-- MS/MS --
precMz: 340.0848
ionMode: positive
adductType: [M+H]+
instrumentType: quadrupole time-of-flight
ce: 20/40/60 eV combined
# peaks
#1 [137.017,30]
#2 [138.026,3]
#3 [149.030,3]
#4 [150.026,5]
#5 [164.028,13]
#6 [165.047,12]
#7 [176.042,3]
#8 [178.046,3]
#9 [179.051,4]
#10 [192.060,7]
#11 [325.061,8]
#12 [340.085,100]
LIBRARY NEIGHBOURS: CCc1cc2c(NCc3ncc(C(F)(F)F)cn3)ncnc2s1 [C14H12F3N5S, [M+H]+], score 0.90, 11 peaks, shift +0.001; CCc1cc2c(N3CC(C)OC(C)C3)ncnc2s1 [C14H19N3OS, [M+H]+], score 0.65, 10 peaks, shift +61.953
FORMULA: C14H12F3N5S
GROUPS: thiophene, pyrimidine, trifluoromethyl
SMILES: c1(C(F)(F)F)ccnc(CNc2ncnc3sc(CC)cc23)n1
